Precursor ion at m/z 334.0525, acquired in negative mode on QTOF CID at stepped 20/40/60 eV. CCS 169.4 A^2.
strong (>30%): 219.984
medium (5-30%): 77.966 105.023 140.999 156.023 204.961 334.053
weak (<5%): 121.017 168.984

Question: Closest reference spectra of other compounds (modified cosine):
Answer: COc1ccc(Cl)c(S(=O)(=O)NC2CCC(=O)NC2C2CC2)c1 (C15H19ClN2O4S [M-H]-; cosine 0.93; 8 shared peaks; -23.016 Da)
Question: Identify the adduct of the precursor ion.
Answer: [M-H]-
Question: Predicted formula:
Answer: C13H18ClNO5S
Question: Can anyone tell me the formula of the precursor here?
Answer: C13H17ClNO5S-
Question: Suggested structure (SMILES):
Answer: COc1ccc(Cl)c(S(=O)(=O)NCC(C(=O)O)C(C)C)c1
Question: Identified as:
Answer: 2-[(2-chloro-5-methoxybenzenesulfonamido)methyl]-3-methylbutanoic acid
